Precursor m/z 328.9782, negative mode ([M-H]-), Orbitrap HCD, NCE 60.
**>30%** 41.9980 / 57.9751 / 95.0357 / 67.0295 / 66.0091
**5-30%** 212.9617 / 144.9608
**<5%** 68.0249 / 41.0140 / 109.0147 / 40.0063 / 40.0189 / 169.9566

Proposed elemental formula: C10H8Cl2N6OS
Annotation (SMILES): Cn1nnc(NC(=S)NC(=O)c2cc(Cl)ccc2Cl)n1
